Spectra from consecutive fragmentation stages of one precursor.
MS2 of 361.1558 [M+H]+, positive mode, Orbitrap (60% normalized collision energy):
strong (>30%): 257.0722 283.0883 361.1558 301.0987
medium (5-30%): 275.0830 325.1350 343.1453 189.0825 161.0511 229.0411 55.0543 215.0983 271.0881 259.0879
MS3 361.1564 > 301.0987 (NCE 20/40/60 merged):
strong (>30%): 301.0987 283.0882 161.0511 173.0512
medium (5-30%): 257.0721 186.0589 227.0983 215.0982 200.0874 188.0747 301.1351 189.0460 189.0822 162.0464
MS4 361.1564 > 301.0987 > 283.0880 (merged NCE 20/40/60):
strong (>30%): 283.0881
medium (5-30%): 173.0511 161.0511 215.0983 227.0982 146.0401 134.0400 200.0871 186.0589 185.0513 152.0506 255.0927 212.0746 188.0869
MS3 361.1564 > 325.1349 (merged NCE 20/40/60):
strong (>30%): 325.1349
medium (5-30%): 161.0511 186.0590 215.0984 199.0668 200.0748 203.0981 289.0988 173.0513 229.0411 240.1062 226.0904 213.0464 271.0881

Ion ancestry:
C19H22FN2O4+ -(C3H8O)-> C16H14FN2O3+ -(H2O)-> C16H12FN2O2+
C19H22FN2O4+ -(H4O2)-> C19H18FN2O2+
- Top-ranked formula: C19H21FN2O4
- Class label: Quinoline carboxylic acids
- Compound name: nadifloxacin
- Which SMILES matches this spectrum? CC1CCc2c(N3CCC(O)CC3)c(F)cc3c(=O)c(C(=O)O)cn1c23
